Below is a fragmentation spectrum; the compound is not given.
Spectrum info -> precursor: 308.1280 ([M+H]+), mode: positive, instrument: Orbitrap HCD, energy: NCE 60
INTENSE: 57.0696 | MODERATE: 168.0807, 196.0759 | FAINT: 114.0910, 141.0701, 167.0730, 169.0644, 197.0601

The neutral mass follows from [M+H]+ as 308.1280 - 1.0073 = 307.1207 Da.
Searched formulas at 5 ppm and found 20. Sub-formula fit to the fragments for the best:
C19H17NO3 -0.4 ppm, 100%
C9H15F2N7O3 +0.9 ppm, 100%
C13H18N5O2P +3.0 ppm, 100%
C12H14FN7O2 +4.6 ppm, 100%
Tie-break: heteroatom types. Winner C19H17NO3 (-0.4 ppm, RDBE 12); runner-up C9H15F2N7O3 needs more element kinds.
Peak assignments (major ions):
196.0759 C13H10NO+, loss of C6H8O2
168.0807 C12H10N+, loss of C7H8O3
167.0730 C12H9N+, loss of C7H9O3
57.0696 C4H9+, loss of C15H9NO3; butyl cation
Parts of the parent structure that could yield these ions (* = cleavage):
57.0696 *C(C)(C)C
Class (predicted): Phenanthraquinones
The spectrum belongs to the C19H17NO3 compound CC(C)(C)C(=O)Nc1ccc2c(c1)C(=O)C(=O)c1ccccc1-2.
